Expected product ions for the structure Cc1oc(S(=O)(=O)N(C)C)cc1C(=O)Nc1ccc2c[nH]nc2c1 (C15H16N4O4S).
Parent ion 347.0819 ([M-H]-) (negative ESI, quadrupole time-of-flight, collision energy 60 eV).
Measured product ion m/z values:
[{63.9636, 40}, {64.9714, 31}, {108.0128, 29}, {115.0294, 31}, {131.0486, 45}, {142.0413, 100}, {158.0359, 73}, {181.0578, 36}, {182.0670, 31}, {208.0501, 82}, {210.0663, 38}, {236.0477, 26}]
